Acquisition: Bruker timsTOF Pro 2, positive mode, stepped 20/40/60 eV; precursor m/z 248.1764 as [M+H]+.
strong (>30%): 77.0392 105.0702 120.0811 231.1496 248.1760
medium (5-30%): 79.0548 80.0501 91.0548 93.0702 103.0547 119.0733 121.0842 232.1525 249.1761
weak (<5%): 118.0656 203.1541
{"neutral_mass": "247.1685", "fragments": "231.1496 C14H19N2O+, 120.0811 C8H10N+, 105.0702 C8H9+, 91.0548 C7H7+, 77.0392 C6H5+", "formula": "C14H21N3O", "smiles": "NCc1cccc(CN2CCCC(C(N)=O)C2)c1"}
